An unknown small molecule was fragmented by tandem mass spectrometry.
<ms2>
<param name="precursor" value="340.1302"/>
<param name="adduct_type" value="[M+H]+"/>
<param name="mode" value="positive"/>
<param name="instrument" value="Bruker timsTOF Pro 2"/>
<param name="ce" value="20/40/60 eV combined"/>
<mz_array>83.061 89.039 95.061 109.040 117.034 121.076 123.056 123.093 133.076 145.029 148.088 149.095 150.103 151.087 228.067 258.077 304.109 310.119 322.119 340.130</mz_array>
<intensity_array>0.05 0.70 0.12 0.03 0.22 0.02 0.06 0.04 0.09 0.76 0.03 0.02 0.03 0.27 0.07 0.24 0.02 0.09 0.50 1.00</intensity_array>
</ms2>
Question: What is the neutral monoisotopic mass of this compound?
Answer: 339.1219
Question: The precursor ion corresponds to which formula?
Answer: C18H18N3O4+
Question: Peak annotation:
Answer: 322.119 C18H16N3O3+, 258.077 C14H12NO4+, 151.087 C8H11N2O+, 145.029 C9H5O2+, 117.034 C8H5O+
Question: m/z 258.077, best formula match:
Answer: C14H12NO4+
Question: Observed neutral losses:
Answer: H2O (water) to 322.119
Question: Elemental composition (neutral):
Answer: C18H17N3O4
Question: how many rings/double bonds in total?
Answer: 12
Question: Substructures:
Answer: amide, benzene ring, pyrazole
Question: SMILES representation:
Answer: Cn1nccc1C1OCCC1NC(=O)c1cc2ccccc2c(=O)o1
